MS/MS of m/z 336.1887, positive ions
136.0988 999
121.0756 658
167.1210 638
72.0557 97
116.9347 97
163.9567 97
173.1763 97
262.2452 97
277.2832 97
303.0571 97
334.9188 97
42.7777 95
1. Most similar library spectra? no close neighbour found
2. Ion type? [M+H]+
3. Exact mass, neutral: 335.1809
4. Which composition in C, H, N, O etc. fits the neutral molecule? C18H23F2N3O
5. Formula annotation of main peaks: 136.0988 C8H12N2+, 121.0756 C7H9N2+
6. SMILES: CCn1cc(C2OCCC2CNC(C)c2ccc(F)cc2F)cn1
7. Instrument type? Bruker timsTOF Pro 2
8. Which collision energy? 40 eV
9. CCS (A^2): 226.9
